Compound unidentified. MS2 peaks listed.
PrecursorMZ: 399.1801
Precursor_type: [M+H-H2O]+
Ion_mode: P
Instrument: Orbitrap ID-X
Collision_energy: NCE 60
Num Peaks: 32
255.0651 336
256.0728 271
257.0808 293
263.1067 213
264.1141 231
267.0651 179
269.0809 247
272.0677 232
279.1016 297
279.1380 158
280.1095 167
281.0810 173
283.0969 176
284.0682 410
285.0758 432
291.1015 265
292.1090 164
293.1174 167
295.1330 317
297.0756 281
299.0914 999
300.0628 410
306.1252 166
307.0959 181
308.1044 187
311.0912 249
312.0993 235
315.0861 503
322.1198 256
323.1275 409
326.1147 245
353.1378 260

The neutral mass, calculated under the [M+H-H2O]+ assumption, is 399.1801 + 17.0033 = 416.1834 Da.
Candidates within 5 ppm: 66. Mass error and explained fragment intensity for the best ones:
C21H30F2O4S +0.2 ppm, 78%
C23H28O7 -0.3 ppm, 95%
C13H26F2N6O7 +0.7 ppm, 74%
C15H32N2O9S +1.3 ppm, 88%
C16H28N6O5S -1.9 ppm, 85%
The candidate C23H28O7 wins on explained fragment intensity; error -0.3 ppm, RDBE 10.
Key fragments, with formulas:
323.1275 C20H19O4+, loss of C3H8O2
315.0861 C17H15O6+, loss of C6H12
300.0628 C16H12O6+, loss of C7H15
299.0914 C17H15O5+, loss of C6H12O
285.0758 C16H13O5+, loss of C7H14O
284.0682 C16H12O5+, loss of C7H15O
255.0651 C15H11O4+, loss of C8H16O2
Fragment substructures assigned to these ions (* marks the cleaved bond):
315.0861 *c1cc(OC)c(OC)c(OC)c1-c1c(*)cc2c(c1OC)OCO2
Spectrum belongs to Gomisin O (C23H28O7); structure given as COc1cc2c(c(OC)c1OC)-c1c(cc3c(c1OC)OCO3)CC(C)C(C)C2O.
Predicted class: Phenylpropanoids and polyketides / Tannins
Most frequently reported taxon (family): Schisandraceae
